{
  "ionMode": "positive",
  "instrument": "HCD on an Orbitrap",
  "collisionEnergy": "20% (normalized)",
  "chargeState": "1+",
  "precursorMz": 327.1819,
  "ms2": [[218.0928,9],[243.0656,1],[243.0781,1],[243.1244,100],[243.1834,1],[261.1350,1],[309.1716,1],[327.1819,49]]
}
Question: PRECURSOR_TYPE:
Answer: [M+H]+
Question: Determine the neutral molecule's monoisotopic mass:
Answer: 326.1743
Question: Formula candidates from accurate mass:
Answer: C9H24FN8O2P (+0.7 ppm), C18H22N4O2 (+1.1 ppm), C15H26ClF3N2 (+3.0 ppm); 15 CHNOPSFCl formulas within 5 ppm
Question: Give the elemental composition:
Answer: C18H22N4O2
Question: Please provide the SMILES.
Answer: c12[nH]c(CC3CC3)nc1nccc2C(=O)N1CCOCC12CCC2
